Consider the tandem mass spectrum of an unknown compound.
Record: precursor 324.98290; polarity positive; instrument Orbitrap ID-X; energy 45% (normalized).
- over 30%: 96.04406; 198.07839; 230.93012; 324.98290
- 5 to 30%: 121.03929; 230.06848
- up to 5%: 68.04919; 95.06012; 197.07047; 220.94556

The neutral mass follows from [M+H]+ as 324.98290 - 1.0073 = 323.9756 Da.
Allowing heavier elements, C12H9IN2O fits at -1.0 ppm (RDBE 9).
Assign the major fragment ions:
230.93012 C7H4IO+, loss of C5H6N2
198.07839 C12H10N2O+, loss of an iodine radical (I)
121.03929 C6H5N2O+, loss of C6H5I
95.06012 C5H7N2+, loss of C7H3IO
The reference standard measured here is 3-iodo-N-(pyridin-3-yl)benzamide, C12H9IN2O, O=C(Nc1cccnc1)c1cccc(I)c1.
